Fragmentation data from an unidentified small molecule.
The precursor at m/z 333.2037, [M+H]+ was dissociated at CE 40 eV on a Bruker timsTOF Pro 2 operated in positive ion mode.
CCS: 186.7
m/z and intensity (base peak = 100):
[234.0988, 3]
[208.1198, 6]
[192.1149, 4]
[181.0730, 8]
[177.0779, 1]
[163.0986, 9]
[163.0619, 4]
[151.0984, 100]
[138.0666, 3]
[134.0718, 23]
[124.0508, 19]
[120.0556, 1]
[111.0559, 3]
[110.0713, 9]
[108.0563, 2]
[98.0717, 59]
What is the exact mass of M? 332.1961. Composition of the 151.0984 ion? C7H11N4+. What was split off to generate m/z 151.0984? C9H14N2O2. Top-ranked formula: C16H24N6O2. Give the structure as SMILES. Cc1cc(NC(=O)CNC(=O)NC2CCCCC2)n(CCC#N)n1.
